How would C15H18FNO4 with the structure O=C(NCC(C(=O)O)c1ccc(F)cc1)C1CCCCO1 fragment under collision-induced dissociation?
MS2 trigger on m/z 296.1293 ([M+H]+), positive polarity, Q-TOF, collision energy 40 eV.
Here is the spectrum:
67.055 95 C5H7+
85.066 999 C5H9O+
101.040 69
118.066 52 C8H8N+
121.046 620 C8H6F+
138.072 408 C8H9FN+
166.067 72 C9H9FNO+
